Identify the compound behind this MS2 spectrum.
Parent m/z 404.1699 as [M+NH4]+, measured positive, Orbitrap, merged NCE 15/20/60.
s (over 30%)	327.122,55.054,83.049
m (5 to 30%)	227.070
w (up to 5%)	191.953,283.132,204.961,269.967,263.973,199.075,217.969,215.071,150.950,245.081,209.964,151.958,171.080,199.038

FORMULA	C21H22O7
SMILES	CC1(C)Oc2ccc3ccc(=O)oc3c2C(OC(C)=O)C1OC(=O)C(C)=CC
NAME	DL-Praeruptorin A
MAIN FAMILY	Apiaceae
